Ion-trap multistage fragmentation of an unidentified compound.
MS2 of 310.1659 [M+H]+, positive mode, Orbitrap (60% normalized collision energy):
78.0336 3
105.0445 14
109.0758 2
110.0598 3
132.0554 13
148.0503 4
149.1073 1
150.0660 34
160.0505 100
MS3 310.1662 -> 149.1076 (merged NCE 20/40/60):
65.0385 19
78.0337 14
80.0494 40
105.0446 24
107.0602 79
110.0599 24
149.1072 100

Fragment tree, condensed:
C17H20N5O+ -(C8H7N3O)-> C9H13N2+
1. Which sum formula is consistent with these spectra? C17H19N5O
2. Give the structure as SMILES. Cc1[nH]nc2ncc(C(=O)N(Cc3ccccn3)C(C)C)cc12
